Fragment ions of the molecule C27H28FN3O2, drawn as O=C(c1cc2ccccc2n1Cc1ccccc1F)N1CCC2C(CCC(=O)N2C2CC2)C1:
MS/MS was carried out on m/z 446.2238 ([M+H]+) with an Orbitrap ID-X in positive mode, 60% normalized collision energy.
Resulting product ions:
55.0176	5	C3H3O+
56.0492	5	C3H6N+
82.0648	6	C5H8N+
96.0804	14	C6H10N+
109.0444	100	C7H6F+
123.0237	8
166.0861	4	C9H12NO2+
193.0968	16	C10H13N2O2+
197.0757	13
204.0805	8	C15H10N+
224.0869	10	C15H11FN+
232.0757	23	C16H10NO+
234.0712	47	C16H9FN+
235.0790	21	C16H10FN+
251.0739	24	C16H10FNO+
252.0818	62	C16H11FNO+
